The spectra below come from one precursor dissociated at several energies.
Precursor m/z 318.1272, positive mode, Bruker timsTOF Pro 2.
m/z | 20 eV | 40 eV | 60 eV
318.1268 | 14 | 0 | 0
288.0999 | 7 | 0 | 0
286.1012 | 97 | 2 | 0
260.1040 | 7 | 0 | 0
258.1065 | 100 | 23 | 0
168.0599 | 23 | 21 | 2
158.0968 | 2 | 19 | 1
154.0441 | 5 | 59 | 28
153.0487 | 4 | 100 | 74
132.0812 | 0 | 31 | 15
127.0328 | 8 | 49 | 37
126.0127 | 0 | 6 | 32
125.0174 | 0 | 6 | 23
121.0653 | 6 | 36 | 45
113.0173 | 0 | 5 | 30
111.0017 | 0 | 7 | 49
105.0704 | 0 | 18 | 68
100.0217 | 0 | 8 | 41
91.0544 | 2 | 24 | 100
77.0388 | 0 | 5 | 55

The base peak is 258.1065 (C14H16N3S+) when the collision energy is low and 91.0544 (C7H7+) when it is high.
1. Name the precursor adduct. [M+H]+
2. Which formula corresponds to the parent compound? C16H19N3O2S
3. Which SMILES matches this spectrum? COC(C(=O)N1CCN(c2nccs2)CC1)c1ccccc1
